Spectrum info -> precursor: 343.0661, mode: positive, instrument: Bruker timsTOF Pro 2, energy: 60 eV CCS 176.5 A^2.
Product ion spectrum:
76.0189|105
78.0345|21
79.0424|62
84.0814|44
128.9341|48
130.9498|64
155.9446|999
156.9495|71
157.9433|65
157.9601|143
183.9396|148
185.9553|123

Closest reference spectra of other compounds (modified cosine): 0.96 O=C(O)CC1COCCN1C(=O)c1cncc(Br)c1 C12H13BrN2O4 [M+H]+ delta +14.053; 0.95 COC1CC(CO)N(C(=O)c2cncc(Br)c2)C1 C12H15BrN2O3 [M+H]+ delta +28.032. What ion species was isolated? [M+H]+. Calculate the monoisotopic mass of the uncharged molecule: 342.0579. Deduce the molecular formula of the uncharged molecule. C14H19BrN2O3. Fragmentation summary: 183.9396 C6H3BrNO+; 157.9601 C5H5BrN+; 155.9446 C5H3BrN+. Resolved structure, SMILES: COCC1CN(C(=O)c2cncc(Br)c2)CC(C)(C)O1.
